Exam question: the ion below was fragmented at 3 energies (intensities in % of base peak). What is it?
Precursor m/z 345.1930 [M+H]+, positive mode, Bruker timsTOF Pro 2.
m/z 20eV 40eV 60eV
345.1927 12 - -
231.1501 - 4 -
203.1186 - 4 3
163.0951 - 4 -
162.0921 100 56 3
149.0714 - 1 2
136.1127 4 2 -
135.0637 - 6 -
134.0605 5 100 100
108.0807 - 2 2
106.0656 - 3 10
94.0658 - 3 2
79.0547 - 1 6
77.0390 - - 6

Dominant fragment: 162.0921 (C10H12NO+) at low energy, 134.0605 (C8H8NO+) at high energy.
fragments: 162.0921 C10H12NO+, 134.0605 C8H8NO+, 106.0656 C7H8N+
formula: C18H24N4O3
smiles: Cn1cc(OC2COCC2NC(=O)c2ccn(C)c2C2CCC2)cn1
